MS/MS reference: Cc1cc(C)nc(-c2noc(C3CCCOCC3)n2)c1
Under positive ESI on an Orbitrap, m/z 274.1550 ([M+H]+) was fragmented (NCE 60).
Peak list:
abundant [> 30 %]: 79.0539	81.0695
less abundant [5–30 %]: 41.0384	43.0177	53.0384	55.0540	57.0332	69.0695	106.0648	124.0754	148.0866	149.0706
